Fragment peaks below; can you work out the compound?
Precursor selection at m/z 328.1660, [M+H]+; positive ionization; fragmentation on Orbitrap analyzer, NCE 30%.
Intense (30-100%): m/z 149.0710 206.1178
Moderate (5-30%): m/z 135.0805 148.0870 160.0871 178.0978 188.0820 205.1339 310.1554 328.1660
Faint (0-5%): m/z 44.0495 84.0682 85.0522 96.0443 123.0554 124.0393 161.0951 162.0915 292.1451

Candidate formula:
C18H21N3O3
What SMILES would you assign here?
Cc1ccc(OCC(=O)NCCNC(=O)c2ccccn2)cc1C
